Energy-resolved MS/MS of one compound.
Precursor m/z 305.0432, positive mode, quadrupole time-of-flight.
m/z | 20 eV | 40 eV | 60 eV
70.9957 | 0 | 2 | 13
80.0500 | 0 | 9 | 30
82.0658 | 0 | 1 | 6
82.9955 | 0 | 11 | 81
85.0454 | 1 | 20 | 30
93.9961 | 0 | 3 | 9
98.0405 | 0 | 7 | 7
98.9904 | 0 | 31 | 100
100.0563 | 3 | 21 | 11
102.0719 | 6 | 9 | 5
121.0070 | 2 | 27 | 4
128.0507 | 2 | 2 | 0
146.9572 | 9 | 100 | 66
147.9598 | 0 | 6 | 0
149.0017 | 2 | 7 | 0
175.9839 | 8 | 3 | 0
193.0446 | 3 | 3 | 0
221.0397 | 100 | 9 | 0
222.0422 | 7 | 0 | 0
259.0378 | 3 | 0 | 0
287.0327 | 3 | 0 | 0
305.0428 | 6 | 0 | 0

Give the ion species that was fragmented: [M+H]+. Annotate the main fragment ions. 221.0397 C7H10FN2O3S+, 146.9572 C4H3O2S2+, 100.0563 C5H7FN+, 85.0454 C5H6F+, 82.9955 C4H3S+, 80.0500 C5H6N+. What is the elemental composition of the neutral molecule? C11H13FN2O3S2. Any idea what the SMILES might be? O=C(CNS(=O)(=O)c1cccs1)N1CCC=C(F)C1.
